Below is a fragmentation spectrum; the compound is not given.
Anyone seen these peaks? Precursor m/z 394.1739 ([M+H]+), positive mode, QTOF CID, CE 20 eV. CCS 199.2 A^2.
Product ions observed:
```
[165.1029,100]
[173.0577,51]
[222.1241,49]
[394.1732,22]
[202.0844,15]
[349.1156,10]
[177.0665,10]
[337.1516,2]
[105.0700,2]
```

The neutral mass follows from [M+H]+ as 394.1739 - 1.0073 = 393.1666 Da.
Taking C20H22F3N3O2 from the 98 candidates at 10 ppm (+0.5 ppm error, RDBE 10).
Proposed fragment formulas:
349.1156 C18H16F3N2O2+, loss of dimethylamine or ethylamine (C2H7N)
222.1241 C11H16N3O2+, loss of C9H7F3
202.0844 C10H11F3N+, loss of C10H12N2O2
177.0665 C9H9N2O2+, loss of C11H14F3N
173.0577 C9H8F3+, loss of C11H15N3O2
Which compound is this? N-ethyl-3-(2-{[2,2,2-trifluoro-1-(4-methylphenyl)ethyl]amino}acetamido)benzamide, C20H22F3N3O2, SMILES CCNC(=O)c1cccc(NC(=O)CNC(c2ccc(C)cc2)C(F)(F)F)c1.
